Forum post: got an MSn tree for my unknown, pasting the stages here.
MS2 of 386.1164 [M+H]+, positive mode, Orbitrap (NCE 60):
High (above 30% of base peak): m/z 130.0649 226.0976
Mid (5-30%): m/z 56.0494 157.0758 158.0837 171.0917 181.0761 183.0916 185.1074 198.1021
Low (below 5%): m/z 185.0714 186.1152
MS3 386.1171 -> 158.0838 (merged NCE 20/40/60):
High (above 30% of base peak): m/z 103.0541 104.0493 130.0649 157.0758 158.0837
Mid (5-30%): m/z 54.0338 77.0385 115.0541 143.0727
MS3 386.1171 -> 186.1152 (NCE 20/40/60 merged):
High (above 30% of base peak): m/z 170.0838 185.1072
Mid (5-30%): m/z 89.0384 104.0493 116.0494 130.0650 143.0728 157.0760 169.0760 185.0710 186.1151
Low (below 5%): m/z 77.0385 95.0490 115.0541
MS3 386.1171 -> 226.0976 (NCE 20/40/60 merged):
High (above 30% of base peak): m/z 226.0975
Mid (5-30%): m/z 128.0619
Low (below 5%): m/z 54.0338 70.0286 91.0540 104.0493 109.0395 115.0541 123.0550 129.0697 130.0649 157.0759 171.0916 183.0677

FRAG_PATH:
C19H20N3O4S+ -(C9H10NO4S)-> C10H10N2+
C19H20N3O4S+ -(C6H8O3S)-> C13H12N3O+
Which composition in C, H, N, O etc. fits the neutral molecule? C19H19N3O4S
Propose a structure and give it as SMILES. Cn1nc(-c2ccccc2)cc1C(=O)N1CC(S(=O)(=O)Cc2ccco2)C1
